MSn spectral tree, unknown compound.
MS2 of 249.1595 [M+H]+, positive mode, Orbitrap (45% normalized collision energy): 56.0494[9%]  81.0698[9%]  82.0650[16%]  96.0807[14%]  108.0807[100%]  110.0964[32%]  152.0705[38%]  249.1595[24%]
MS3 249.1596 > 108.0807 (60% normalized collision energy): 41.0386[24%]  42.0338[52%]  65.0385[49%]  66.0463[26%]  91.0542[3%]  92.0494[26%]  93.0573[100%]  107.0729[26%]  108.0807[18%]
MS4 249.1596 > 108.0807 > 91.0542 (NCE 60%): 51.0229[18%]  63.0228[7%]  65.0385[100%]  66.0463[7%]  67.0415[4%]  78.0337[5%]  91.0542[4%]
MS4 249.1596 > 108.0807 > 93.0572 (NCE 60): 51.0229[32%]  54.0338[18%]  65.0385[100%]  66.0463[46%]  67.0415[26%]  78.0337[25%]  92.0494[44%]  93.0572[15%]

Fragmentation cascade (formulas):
C14H21N2O2+ -(C7H11NO2)-> C7H10N+ -(H3N)-> C7H7+
C14H21N2O2+ -(C7H11NO2)-> C7H10N+ -(CH3)-> C6H7N+
Formula	C14H20N2O2
Smiles	Cc1cc(C(=O)O)c(C)n1C1CN2CCC1CC2
